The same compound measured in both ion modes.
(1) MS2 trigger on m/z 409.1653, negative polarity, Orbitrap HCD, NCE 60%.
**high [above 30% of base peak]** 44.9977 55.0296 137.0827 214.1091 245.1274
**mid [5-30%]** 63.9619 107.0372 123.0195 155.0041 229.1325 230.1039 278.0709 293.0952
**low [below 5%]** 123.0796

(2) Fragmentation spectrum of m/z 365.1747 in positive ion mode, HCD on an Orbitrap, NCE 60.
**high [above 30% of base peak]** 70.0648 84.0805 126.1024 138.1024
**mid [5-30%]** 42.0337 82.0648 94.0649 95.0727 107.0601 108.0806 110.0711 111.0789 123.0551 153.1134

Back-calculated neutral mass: 364.1671 from 409.1653 as [M+HCOO]-; 364.1674 from 365.1747 as [M+H]+.
Give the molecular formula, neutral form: C16H24N6O2S
Assigned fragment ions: from the [M+HCOO]- precursor, 278.0709 C11H12N5O2S-, 137.0827 C6H9N4-, 123.0796 C6H9N3-, 63.9619 O2S-
Candidate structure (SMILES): CC(C)c1nnc(CNc2ccc(S(=O)(=O)N3CCCC3)cn2)n1C
